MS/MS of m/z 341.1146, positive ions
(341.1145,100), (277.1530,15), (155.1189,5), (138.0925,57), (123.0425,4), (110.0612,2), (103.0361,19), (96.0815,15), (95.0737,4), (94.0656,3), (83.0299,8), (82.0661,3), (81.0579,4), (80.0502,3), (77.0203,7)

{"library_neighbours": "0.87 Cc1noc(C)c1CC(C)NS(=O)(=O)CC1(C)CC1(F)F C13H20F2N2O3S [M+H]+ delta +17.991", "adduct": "[M+H]+", "formula": "C13H19F3N2O3S", "fragments": "155.1189 C8H15N2O+; 103.0361 C5H5F2+; 96.0815 C6H10N+; 95.0737 C6H9N+; 77.0203 C3H3F2+", "smiles": "Cc1noc(C)c1CC(C)NS(=O)(=O)CC1(C(F)(F)F)CC1", "instrument": "Bruker timsTOF Pro 2", "collision_energy": "stepped 20/40/60 eV", "ccs": "167.0"}
